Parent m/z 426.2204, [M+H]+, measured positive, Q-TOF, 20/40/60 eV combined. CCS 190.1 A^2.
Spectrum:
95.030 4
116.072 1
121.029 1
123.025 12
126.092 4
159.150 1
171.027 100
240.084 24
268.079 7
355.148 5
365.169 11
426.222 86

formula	C21H29F2N3O4
groups	amide, alcohol, tertiary amine, benzene ring, piperazine, pyrrolidine
name	2-(4-{1-[2-(difluoromethoxy)benzoyl]pyrrolidine-2-carbonyl}-2,2-dimethylpiperazin-1-yl)ethan-1-ol
smiles	CC1(C)CN(C(=O)C2CCCN2C(=O)c2ccccc2OC(F)F)CCN1CCO
